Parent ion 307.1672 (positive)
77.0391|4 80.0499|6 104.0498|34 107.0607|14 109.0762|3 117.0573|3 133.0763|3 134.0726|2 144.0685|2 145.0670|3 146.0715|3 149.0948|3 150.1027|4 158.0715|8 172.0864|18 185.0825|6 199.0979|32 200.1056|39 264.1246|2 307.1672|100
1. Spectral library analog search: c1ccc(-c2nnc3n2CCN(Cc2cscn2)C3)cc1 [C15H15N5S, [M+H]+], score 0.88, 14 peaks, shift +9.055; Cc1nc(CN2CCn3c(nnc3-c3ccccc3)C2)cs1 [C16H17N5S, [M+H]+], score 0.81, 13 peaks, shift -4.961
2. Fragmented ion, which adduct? [M+H]+
3. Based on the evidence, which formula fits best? C17H18N6
4. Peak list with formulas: 200.1056 C11H12N4+; 199.0979 C11H11N4+; 185.0825 C10H9N4+; 172.0864 C10H10N3+; 158.0715 C9H8N3+; 150.1027 C8H12N3+; 107.0607 C6H7N2+; 77.0391 C6H5+
5. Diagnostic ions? 77.0391 = phenyl
6. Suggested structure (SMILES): Cc1cnc(CN2CCn3c(nnc3-c3ccccc3)C2)cn1
7. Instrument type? Bruker timsTOF Pro 2
8. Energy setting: 20/40/60 eV combined
9. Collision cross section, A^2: 176.3
